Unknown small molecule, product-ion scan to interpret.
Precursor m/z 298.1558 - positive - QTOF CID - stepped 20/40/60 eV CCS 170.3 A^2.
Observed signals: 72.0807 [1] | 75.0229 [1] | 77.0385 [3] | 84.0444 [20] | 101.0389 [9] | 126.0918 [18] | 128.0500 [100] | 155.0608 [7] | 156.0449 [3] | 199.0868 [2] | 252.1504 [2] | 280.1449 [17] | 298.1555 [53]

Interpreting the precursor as [M+H]+ gives M = 298.1558 - 1.0073, i.e. 297.1485 Da.
The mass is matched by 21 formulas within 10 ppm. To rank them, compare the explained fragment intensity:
C17H19N3O2 +2.7 ppm, 100%
C10H16FN9O +7.9 ppm, 94%
C8H21FN7O2P +2.3 ppm, 93%
Checked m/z 252.1504 again - fits C16H18N3+ under C17H19N3O2, nothing fits under C10H16FN9O.
best_formula=C17H19N3O2 ppm_error=+2.7 rdbe=10
Fragment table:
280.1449 C17H18N3O+, loss of water (H2O)
156.0449 C10H6NO+, loss of C7H14N2O
155.0608 C10H7N2+, loss of C7H13NO2
128.0500 C9H6N+, loss of C8H14N2O2
126.0918 C7H12NO+, loss of C10H8N2O
84.0444 C4H6NO+, loss of C13H14N2O
Product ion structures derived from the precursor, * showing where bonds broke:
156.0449 *C(=O)c1nccc2ccccc12
128.0500 *c1nccc2ccccc12
126.0918 *C1CCN(C(C)C)C1=O
The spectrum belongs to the C17H19N3O2 compound CC(C)N1CCC(NC(=O)c2nccc3ccccc23)C1=O.
